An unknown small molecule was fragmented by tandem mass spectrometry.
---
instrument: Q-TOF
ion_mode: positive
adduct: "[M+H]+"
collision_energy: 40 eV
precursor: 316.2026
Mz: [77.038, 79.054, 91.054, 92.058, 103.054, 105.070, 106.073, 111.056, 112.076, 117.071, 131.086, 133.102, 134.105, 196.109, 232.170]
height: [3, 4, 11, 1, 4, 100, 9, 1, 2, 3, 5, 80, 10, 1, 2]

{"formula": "C18H25N3O2", "smiles": "CCc1ccc(CCN2CC(C)OC(c3nnc(C)o3)C2)cc1"}
